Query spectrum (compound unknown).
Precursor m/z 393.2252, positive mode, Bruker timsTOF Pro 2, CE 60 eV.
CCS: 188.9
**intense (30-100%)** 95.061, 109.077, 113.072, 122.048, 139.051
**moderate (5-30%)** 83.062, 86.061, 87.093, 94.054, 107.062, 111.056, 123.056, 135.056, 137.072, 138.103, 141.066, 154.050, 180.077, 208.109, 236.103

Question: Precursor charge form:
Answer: [M+H]+
Question: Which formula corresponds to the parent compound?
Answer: C18H28N6O4
Question: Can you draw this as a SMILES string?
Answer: CCN1C(=O)COC(C(=O)N(C)CC(=O)N2CCNCC2)C1c1cnn(C)c1
